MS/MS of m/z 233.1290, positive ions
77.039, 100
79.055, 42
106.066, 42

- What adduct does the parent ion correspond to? [M+H-NH3]+
- Possible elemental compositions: C13H19N3O2 (+2.2 ppm), C10H20FN3O3 (-2.4 ppm), C12H24ClNO2 (-5.2 ppm); 5 CHNOPSFCl formulas within 10 ppm
- Top-ranked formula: C13H19N3O2
- Which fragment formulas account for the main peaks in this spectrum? 106.066 C7H8N+; 77.039 C6H5+
- In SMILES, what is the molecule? n1cc(C)cc(C)c1C(=O)N(C)C(C)(C)C(N)=O
- Instrument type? Bruker timsTOF Pro 2
- CE: 60 eV
- CCS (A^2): 151.0
